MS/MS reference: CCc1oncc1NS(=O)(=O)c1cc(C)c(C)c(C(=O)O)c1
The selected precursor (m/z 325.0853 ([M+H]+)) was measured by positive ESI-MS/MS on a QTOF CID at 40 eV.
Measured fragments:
{"peakList": [[149.061, 1.00], [179.017, 0.31], [93.070, 0.30], [121.065, 0.29], [77.040, 0.27], [197.029, 0.16], [91.055, 0.14], [151.023, 0.09]]}
